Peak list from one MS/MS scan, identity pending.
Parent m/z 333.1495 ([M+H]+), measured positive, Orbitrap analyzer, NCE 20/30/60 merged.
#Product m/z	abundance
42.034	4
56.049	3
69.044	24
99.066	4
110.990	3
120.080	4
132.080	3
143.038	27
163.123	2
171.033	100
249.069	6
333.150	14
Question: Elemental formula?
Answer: C15H20N6OS
Question: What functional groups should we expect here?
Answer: amide; aniline nitrogen; thioether; benzene ring; piperazine
Question: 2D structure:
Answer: Cc1nnc(SCC(=O)N2CCN(c3ccccc3)CC2)n1N
